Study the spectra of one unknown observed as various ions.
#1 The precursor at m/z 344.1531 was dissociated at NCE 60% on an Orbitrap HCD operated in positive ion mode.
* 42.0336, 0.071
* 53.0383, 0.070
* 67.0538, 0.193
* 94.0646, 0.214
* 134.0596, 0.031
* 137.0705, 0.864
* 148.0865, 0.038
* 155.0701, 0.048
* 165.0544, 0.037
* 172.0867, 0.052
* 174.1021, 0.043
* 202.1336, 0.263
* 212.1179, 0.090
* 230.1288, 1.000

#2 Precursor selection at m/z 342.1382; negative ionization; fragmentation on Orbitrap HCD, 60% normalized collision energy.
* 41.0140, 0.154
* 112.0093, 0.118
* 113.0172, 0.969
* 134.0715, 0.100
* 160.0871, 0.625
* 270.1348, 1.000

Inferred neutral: 343.1458 from 344.1531 as [M+H]+, 343.1455 from 342.1382 as [M-H]-
FORMULA: C17H21N5OS
FRAGMENTS: from the [M-H]- precursor, 160.0871 C9H10N3-; 134.0715 C7H8N3-; 113.0172 C4H5N2S-; 112.0093 C4H4N2S-
SMILES: Cc1csc(NC(=O)C2CCCN(c3cc4c(nn3)CCC4)C2)n1
